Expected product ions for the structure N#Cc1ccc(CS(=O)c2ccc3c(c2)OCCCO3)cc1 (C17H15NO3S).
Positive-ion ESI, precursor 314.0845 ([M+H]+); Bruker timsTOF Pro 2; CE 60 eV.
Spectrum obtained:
strong (>30%): 89.039 [C7H5+] 116.050 [C8H6N+] 121.029 [C7H5O2+] 122.036 [C7H6O2+]
medium (5-30%): 81.034 [C5H5O+] 109.029 [C6H5O2+] 110.991 [C5H3OS+] 138.986 [C6H3O2S+] 150.068 [C9H10O2+] 153.001 [C7H5O2S+]
weak (<5%): 80.026 [C5H4O+] 91.055 [C7H7+] 94.996 [C5H3S+] 97.011 [C5H5S+] 99.998 110.036 [C6H6O2+] 120.057 [C8H8O+] 122.991 [C6H3OS+] 166.066 168.996 [C7H5O3S+]
CCS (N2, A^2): 176.3
